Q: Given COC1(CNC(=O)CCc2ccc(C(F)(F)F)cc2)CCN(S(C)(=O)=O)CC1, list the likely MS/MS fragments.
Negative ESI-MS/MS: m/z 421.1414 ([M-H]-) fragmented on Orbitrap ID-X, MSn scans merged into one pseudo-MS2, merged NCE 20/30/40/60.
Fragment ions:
Major: m/z 63.9622 [O2S-] 78.9733 [HNO2S-] 78.9856 [CH3O2S-] 93.9966 [CH4NO2S-] 389.1149 [C17H20F3N2O3S-] 421.1410 [C18H24F3N2O4S-]
Moderate: m/z 41.9983 [CNO-] 61.9705 [NOS-] 172.0436 [C7H10NO2S-] 189.0700 [C7H13N2O2S-] 216.0638 [C10H9F3NO-] 311.1378 [C16H18F3N2O-]
